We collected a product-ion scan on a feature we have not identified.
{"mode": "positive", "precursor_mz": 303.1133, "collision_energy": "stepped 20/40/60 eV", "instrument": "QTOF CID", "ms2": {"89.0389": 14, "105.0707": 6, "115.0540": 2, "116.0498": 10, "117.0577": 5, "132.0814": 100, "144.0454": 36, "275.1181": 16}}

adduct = [M+H-NH3]+
neutral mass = 319.1321
precursor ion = C19H15N2O2+
fragments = 275.1181 C18H15N2O+; 144.0454 C9H6NO+; 132.0814 C9H10N+; 117.0577 C8H7N+; 116.0498 C8H6N+; 105.0707 C8H9+; 89.0389 C7H5+
neutral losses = CO (carbon monoxide) to 275.1181
formula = C19H17N3O2
rdbe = 13
groups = amide, benzene ring, indole
smiles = NC(=O)C1c2ccccc2CCN1C(=O)c1cc2ccccc2[nH]1
name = 2-(1H-indole-2-carbonyl)-1,2,3,4-tetrahydroisoquinoline-1-carboxamide
